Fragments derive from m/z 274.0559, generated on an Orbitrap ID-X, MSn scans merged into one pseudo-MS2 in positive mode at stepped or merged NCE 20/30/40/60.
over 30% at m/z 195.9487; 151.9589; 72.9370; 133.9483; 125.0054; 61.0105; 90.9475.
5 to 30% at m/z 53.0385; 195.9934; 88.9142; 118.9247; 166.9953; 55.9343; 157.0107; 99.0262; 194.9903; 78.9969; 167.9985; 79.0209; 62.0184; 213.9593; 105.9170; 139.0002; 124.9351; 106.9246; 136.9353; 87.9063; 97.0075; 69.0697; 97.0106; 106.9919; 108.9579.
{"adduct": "[M+H]+", "candidate_formulas": "C6H7F4N5O3 (+0.4 ppm), C8H13F2NO5S (+1.4 ppm), C11H15NO3S2 (-2.6 ppm), C10H10F2N3O2P (+2.8 ppm), C9H9F2N5OS (-3.5 ppm); 17 CHNOPSFCl formulas within 5 ppm", "formula": "C11H15NO3S2", "rdbe": "5", "smiles": "CCC1(S(=O)(=O)NC(=O)c2ccc(C)s2)CC1"}
